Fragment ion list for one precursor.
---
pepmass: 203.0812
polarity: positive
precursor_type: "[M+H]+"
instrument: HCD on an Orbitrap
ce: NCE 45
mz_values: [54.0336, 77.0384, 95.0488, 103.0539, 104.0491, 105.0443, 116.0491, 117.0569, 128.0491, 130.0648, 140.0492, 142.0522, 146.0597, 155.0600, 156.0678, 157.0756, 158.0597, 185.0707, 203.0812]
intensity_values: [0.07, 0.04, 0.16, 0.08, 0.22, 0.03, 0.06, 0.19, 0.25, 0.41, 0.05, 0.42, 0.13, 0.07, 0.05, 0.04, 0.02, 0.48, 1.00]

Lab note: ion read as [M+H]+, so M = 203.0812 - 1.0073 = 202.0739 Da.
Within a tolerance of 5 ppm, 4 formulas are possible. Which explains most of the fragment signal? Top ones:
C11H10N2O2 -1.5 ppm, 100%
C8H14ClF3 +1.5 ppm, 0%
C6H11ClN6 +2.7 ppm, 4%
C6H10F4N2O +4.9 ppm, 0%
The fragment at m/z 185.0707 argues against C6H11ClN6, since only C11H10N2O2 gives a fit, namely C11H9N2O+.
Note: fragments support C11H10N2O2 best. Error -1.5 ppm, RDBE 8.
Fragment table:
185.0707 C11H9N2O+, loss of water (H2O)
157.0756 C10H9N2+, loss of formic acid (or H2O + CO) (CH2O2)
156.0678 C10H8N2+, loss of CH3O2
155.0600 C10H7N2+, loss of CH4O2
142.0522 C9H6N2+, loss of C2H5O2
140.0492 C10H6N+, loss of CH5NO2
128.0491 C9H6N+, loss of C2H5NO2
77.0384 C6H5+, loss of C5H6N2O2; phenyl
Output: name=4-methyl-1-phenyl-1H-pyrazole-3-carboxylic acid; formula=C11H10N2O2; smiles=c1ccc(-n2cc(C)c(C(=O)O)n2)cc1
